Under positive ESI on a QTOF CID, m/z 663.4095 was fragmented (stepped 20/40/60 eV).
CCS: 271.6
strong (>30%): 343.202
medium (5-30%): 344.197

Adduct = [2M+Na]+
Formula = C18H28N2O3
Rdbe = 6
